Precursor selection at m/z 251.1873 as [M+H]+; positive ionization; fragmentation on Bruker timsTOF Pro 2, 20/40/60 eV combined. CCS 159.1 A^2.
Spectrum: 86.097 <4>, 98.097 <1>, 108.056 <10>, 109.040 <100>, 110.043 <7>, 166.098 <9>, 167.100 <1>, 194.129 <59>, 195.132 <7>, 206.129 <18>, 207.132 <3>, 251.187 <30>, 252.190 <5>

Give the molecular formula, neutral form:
C13H22N4O
Which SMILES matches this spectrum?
CCN1C(C)CN(C(=O)c2ccn(C)n2)CC1C
